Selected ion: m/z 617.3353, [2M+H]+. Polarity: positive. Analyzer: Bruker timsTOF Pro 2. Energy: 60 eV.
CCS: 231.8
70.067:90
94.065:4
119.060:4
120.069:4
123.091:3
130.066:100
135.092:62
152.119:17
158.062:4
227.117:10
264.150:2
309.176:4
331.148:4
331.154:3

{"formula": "C18H20N4O", "rdbe": "11", "smiles": "C(=O)(Cc1c[nH]c2ccccc12)N1CCCC1c1cnn(C)c1"}
